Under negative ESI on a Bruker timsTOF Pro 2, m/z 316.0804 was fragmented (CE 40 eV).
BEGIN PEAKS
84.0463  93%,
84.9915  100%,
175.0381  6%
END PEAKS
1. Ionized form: [M-H]-
2. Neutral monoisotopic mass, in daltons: 317.0875
3. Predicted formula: C14H14F3NO4
4. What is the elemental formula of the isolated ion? C14H13F3NO4-
5. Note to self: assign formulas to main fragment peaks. 175.0381 C8H6F3O-, 84.9915 CF3O-, 84.0463 C4H6NO-
6. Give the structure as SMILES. O=C(O)C1(C(=O)NCCc2ccccc2OC(F)(F)F)CC1
